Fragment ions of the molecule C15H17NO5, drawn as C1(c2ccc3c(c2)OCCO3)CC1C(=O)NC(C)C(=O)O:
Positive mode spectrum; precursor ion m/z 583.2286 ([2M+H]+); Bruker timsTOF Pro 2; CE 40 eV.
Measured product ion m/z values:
**+++, above 30% of base peak** 203.070 [C12H11O3+]
**++, 5-30%** 163.076 [C10H11O2+] 175.076 [C11H11O2+] 233.083 246.115 [C14H16NO3+] 292.118 [C15H18NO5+]
